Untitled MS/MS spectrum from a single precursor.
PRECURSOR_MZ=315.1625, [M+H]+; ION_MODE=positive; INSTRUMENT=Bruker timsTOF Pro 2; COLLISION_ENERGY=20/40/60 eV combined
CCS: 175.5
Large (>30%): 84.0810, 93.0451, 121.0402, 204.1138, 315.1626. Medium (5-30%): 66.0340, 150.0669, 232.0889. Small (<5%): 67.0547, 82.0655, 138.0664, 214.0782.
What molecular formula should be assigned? C17H19FN4O
Deduced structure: Cc1cnc(C(=O)N2CCC(Nc3ccc(F)cc3)CC2)cn1
